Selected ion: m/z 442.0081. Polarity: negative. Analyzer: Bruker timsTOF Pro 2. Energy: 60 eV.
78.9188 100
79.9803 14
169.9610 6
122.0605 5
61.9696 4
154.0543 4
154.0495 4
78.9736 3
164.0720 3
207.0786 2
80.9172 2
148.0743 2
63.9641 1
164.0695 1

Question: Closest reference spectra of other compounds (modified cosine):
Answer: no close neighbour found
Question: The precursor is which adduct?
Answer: [M-H]-
Question: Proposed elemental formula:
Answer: C16H18BrN3O5S
Question: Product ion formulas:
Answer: 169.9610 C6H5BrN-, 122.0605 C7H8NO-, 79.9803 H2NO2S-, 78.9188 Br-, 61.9696 NOS-
Question: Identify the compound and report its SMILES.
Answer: Cc1oc(C)c(S(N)(=O)=O)c1C(=O)N(C)CC(=O)Nc1ccccc1Br
